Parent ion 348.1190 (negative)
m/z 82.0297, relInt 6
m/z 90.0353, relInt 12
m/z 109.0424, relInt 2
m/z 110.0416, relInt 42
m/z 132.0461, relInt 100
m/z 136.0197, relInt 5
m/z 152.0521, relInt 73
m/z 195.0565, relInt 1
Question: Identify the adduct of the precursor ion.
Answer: [M-H]-
Question: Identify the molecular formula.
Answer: C17H20FN3O2S
Question: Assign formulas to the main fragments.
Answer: 152.0521 C8H7FNO-; 110.0416 C6H5FN-; 90.0353 C6H4N-
Question: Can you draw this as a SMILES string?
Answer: CC(=O)Nc1ccc(F)c(C(=O)NC(C)c2csc(C(C)C)n2)c1
Question: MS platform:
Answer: Bruker timsTOF Pro 2
Question: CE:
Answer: 40 eV
Question: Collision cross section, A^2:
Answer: 189.2
